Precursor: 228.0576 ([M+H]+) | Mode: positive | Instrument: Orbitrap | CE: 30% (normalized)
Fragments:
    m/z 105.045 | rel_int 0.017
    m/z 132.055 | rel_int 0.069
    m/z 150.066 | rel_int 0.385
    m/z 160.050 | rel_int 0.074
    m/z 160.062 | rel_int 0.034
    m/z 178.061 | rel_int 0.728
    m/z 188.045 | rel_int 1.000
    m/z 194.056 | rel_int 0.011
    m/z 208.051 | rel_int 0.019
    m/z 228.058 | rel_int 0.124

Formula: C9H7F2N3O2
Groups: carboxylic acid; pyridine; pyrazole
Smiles: Cn1ncc2nc(C(F)F)c(C(=O)O)cc21
